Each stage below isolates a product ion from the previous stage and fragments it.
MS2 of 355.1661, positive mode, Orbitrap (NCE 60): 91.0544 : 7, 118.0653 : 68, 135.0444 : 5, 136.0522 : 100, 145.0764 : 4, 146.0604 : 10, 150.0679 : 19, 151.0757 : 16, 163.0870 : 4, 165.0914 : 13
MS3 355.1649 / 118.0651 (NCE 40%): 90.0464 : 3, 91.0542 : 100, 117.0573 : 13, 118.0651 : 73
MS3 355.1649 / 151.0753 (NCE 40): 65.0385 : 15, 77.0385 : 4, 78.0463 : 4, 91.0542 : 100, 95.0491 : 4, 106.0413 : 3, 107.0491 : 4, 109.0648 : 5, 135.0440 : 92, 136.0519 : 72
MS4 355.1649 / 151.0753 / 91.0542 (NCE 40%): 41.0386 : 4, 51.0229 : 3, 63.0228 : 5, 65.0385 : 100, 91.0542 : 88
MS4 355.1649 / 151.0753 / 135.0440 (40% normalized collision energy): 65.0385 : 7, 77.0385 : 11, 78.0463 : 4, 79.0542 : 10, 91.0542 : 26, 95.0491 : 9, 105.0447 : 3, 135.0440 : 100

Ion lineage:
C20H23N2O4+, minus C12H15NO4 gives C8H8N+
C20H23N2O4+, minus C11H12N2O2 gives C9H11O2+, minus C2H4O2 gives C7H7+
C20H23N2O4+, minus C11H12N2O2 gives C9H11O2+, minus CH4 gives C8H7O2+
Question: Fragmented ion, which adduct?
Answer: [M+H]+
Question: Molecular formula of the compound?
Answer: C20H22N2O4
Question: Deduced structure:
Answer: COc1cccc(CCC(=O)NC2Cc3ccccc3NC2=O)c1OC
